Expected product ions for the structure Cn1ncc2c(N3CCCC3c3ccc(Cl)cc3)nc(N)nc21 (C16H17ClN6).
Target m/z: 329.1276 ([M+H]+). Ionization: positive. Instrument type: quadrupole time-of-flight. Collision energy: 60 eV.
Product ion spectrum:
115.055 52 C9H7+
121.052 24
122.060 10
125.016 73 C7H6Cl+
127.055 23 C10H7+
128.063 62 C10H8+
129.070 100 C10H9+
130.078 69 C10H10+
148.063 50
150.078 18 C6H8N5+
177.090 13
189.089 15 C8H9N6+
CCS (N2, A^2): 177.9
